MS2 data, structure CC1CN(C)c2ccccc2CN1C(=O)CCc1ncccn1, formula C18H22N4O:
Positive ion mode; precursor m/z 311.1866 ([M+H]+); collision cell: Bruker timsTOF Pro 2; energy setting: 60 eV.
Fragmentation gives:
+++ (over 30%):
107.061
++ (5 to 30%):
135.056 80.050 94.053 134.071
+ (up to 5%):
79.029 144.081 117.046 145.088 78.034
